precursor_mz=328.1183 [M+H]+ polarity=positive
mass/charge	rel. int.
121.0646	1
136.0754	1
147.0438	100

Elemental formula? C18H17NO5
Can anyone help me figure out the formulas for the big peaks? 147.0438 C9H7O2+
Instrument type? Orbitrap ID-X
CE: 15% (normalized)
